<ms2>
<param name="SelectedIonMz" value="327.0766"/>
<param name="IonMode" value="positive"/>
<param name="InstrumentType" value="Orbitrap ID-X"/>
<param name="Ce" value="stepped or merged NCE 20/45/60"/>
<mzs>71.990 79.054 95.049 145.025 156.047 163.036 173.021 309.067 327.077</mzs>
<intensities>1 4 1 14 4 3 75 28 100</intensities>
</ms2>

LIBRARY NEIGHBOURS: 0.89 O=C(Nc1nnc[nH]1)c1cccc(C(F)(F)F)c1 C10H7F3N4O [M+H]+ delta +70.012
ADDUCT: [M+H]+
FORMULA: C15H13F3N2OS
FRAGMENTS: 309.067 C15H12F3N2S+, 173.021 C8H4F3O+, 145.025 C7H4F3+, 79.054 C6H7+
NEUTRAL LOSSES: H2O (water) to 309.067
RDBE: 9
SMILES: O=C(Nc1nc2c(s1)CCCC2)c1cccc(C(F)(F)F)c1
